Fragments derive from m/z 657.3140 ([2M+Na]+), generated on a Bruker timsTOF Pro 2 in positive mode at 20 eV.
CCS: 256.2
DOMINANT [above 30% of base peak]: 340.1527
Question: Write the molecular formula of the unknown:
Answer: C18H23NO4
Question: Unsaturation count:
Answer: 8
